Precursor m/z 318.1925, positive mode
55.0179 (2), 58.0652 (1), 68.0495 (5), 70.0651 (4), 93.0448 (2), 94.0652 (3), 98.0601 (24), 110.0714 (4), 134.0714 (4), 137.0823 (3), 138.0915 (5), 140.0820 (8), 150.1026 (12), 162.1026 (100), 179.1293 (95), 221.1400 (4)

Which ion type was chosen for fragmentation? [M+H]+
Candidate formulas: C16H23N5O2 (+0.2 ppm), C8H25ClFN9O (-0.8 ppm), C11H23F4N5O (+4.3 ppm); 9 CHNOPSFCl formulas within 5 ppm
Which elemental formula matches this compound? C16H23N5O2
Which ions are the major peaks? 179.1293 C9H15N4+, 162.1026 C9H12N3+, 98.0601 C5H8NO+
Groups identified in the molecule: amide, lactam
Translate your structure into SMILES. O=C(CC1CCCC(=O)N1)NCc1nnc(C2CC2)n1C1CC1
Which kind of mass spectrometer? Orbitrap ID-X
Which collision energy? NCE 45%
